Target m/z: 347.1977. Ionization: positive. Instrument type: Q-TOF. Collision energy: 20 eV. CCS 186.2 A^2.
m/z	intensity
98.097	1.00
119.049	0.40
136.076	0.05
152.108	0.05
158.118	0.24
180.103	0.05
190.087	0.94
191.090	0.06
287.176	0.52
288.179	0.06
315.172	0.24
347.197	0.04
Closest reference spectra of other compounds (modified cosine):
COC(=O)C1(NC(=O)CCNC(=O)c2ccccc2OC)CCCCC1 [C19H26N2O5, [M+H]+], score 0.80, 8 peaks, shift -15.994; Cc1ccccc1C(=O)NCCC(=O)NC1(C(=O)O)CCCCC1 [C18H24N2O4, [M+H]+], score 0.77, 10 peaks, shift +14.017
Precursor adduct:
[M+H]+
Anyone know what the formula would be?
C19H26N2O4
Precursor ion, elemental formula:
C19H27N2O4+
Assigned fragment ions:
315.172 C18H23N2O3+; 287.176 C17H23N2O2+; 190.087 C11H12NO2+; 119.049 C8H7O+; 98.097 C6H12N+
What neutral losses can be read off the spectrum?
CH4O (methanol) to 315.172
Deduced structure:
C1CCC(NC(=O)CCNC(=O)c2ccccc2C)(C(=O)OC)CC1
